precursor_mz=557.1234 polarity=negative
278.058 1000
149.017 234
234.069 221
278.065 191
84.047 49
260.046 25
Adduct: [2M-H]-
Formula: C14H14ClNO3
Fragments: 278.058 C14H13ClNO3-; 234.069 C13H13ClNO-; 149.017 C9H6Cl-; 84.047 C4H6NO-
Smiles: O=C(O)C1CC1C(=O)NC1CCc2c(Cl)cccc21
Instrument: Bruker timsTOF Pro 2
Collision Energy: stepped 20/40/60 eV
Ccs: 222.7
